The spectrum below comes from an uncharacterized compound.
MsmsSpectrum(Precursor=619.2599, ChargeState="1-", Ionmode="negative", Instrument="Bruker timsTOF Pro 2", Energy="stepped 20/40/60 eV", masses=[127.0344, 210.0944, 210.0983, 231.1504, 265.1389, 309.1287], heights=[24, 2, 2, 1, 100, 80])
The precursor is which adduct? [2M-H]-
Can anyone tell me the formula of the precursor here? C30H43N4O6S2-
Product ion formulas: 265.1389 C14H21N2OS-, 127.0344 C5H7N2S-
Which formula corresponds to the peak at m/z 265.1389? C14H21N2OS-
Give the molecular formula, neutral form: C15H22N2O3S
Double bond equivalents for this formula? 6
Can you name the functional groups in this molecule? carboxylic acid; amide; thiazole
Common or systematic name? 5-methyl-2-{[2-(3-methylcyclohexyl)acetamido]methyl}-1,3-thiazole-4-carboxylic acid
Please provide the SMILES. Cc1sc(CNC(=O)CC2CCCC(C)C2)nc1C(=O)O
